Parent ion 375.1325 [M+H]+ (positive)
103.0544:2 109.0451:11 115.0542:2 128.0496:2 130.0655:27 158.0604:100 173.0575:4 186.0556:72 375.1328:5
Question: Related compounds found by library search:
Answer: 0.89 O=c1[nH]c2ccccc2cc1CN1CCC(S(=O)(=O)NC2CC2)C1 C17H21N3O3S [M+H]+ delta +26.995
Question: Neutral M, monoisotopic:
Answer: 374.1242
Question: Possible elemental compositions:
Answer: C9H20ClF5N6O2 (-1.1 ppm), C20H17F3N2O2 (+2.7 ppm), C15H32ClO2PS2 (-4.7 ppm), C20H23FN2S2 (-9.2 ppm); 116 CHNOPSFCl formulas within 10 ppm
Question: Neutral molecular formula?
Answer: C20H17F3N2O2
Question: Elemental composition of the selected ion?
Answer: C20H18F3N2O2+
Question: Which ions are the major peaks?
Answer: 186.0556 C11H8NO2+, 173.0575 C9H8F3+, 158.0604 C10H8NO+, 130.0655 C9H8N+
Question: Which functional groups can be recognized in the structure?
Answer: amide, benzene ring, pyridine, trifluoromethyl
Question: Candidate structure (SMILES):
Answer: O=C(Cc1cc2ccccc2[nH]c1=O)NC(CC(F)(F)F)c1ccccc1
Question: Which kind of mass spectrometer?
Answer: Bruker timsTOF Pro 2
Question: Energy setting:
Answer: 20/40/60 eV combined
Question: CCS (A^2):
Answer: 186.8
